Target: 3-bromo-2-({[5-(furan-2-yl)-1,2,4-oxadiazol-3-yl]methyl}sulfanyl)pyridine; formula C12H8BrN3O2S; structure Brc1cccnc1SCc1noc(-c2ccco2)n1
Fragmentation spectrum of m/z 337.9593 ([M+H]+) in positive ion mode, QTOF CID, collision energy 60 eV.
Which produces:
76.019 [10]
94.030 [49]
95.014 [25]
110.007 [12]
121.040 [3]
122.007 [3]
123.015 [4]
128.934 [2]
155.945 [100]
182.956 [2]
188.926 [3]
189.933 [27]
